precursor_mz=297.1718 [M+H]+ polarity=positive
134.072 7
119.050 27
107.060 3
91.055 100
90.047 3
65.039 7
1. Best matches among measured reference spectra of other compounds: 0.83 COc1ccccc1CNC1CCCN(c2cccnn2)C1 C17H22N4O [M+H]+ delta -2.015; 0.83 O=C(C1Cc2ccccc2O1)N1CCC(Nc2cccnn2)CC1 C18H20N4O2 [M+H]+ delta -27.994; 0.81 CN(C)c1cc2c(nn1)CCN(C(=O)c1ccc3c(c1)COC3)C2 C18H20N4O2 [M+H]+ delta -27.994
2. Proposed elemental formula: C17H20N4O
3. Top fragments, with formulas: 134.072 C7H8N3+; 119.050 C8H7O+; 91.055 C7H7+
4. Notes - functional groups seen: amide, tertiary amine, benzene ring, pyrimidine
5. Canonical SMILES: CN(C)C(=O)c1cccc(CN2CCc3cncnc3C2)c1
6. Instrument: Bruker timsTOF Pro 2
7. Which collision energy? 60 eV
8. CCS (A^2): 162.8
